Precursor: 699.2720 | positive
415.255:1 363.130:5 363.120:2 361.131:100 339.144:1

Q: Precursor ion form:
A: [2M+Na]+
Q: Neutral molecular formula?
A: C15H22N4O3S
Q: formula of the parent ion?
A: C30H44N8NaO6S2+
Q: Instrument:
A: Bruker timsTOF Pro 2
Q: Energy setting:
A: stepped 20/40/60 eV
Q: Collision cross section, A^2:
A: 243.3
